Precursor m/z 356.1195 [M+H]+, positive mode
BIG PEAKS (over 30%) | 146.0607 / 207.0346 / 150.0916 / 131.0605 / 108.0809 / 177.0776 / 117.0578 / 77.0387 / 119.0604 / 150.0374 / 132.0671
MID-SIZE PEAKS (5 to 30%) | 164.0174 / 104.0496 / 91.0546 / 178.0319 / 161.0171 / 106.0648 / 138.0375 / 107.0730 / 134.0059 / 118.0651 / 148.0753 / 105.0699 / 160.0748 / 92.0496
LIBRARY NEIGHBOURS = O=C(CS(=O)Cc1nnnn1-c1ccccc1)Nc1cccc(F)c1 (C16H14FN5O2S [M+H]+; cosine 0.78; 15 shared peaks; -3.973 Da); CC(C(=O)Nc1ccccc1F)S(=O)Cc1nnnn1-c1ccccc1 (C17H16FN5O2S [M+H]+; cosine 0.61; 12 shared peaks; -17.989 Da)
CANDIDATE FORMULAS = C11H17ClF3N7O (-3.7 ppm), C17H17N5O2S (+5.4 ppm), C12H18ClN9S (+7.8 ppm), C12H17F4N5OS (+9.1 ppm); 88 CHNOPSFCl formulas within 10 ppm
FORMULA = C17H17N5O2S
FRAGMENTS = 207.0346 C8H7N4OS+, 164.0174 C8H6NOS+, 150.0916 C9H12NO+, 150.0374 C8H8NS+, 146.0607 C9H8NO+, 117.0578 C8H7N+, 108.0809 C7H10N+, 77.0387 C6H5+
SMILES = Cc1ccc(NC(=O)CS(=O)Cc2nnnn2-c2ccccc2)cc1
INSTRUMENT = Bruker timsTOF Pro 2
COLLISION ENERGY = 20/40/60 eV combined
CCS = 180.9
